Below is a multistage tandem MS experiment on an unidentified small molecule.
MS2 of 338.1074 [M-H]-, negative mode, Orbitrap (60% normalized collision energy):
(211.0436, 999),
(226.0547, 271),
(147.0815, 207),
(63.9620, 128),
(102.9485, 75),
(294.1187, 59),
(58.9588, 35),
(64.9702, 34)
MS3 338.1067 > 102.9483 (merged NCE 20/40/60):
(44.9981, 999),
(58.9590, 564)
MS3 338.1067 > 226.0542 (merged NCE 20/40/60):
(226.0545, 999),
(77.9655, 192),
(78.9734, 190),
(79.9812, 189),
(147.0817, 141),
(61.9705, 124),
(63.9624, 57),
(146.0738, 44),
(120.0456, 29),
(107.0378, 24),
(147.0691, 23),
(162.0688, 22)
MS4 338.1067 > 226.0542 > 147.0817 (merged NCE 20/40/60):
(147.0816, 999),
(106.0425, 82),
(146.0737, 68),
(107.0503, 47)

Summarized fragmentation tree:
C16H20NO5S- -(C6H8O2)-> C10H12NO3S- -(HNO2S)-> C10H11O-
MolecularFormula: C16H21NO5S. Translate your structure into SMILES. CC1C(C(=O)O)CCN1S(=O)(=O)c1ccc2c(c1)CC(C)(C)O2.
